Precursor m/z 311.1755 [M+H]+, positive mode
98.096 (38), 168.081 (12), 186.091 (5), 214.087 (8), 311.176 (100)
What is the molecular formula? C19H22N2O2
Looking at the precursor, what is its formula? C19H23N2O2+
Identify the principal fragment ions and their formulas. 168.081 C12H10N+, 98.096 C6H12N+
2D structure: CC1CCC(O)CN1C(=O)c1nc2ccccc2cc1C1CC1
Which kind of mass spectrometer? Orbitrap ID-X
CE: 20% (normalized)
